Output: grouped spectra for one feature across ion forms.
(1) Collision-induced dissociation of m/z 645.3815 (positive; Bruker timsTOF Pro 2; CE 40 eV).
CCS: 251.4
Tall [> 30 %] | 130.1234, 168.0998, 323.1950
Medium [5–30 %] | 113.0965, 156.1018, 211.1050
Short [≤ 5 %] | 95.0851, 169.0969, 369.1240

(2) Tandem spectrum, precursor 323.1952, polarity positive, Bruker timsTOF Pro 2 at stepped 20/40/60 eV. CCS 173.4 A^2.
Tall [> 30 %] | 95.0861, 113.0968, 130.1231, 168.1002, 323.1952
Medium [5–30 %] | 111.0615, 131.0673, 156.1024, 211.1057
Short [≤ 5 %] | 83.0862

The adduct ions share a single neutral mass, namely 322.1871 from 645.3815 as [2M+H]+; 322.1879 from 323.1952 as [M+H]+.
Question: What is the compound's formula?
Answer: C15H25F3N2O2
Question: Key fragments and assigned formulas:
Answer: from the [M+H]+ precursor, 211.1057 C8H14F3N2O+, 168.1002 C7H13F3N+, 130.1231 C7H16NO+, 113.0968 C7H13O+, 95.0861 C7H11+
Question: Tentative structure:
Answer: CC(NC(=O)NC1CCCC(C(F)(F)F)C1)C1CCOCC1
